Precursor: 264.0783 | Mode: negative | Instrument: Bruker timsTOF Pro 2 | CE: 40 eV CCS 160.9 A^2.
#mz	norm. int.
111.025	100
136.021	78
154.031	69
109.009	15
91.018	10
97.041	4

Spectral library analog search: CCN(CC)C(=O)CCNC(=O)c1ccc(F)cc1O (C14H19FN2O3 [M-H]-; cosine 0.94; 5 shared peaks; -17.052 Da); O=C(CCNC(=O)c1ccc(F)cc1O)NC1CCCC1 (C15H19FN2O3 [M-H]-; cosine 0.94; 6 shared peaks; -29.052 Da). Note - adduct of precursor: [M-H]-. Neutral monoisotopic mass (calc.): 265.0863. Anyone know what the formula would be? C12H12FN3O3. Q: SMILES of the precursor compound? Fc1ccc(O)c(C(=O)NCCc2nc(C)no2)c1.
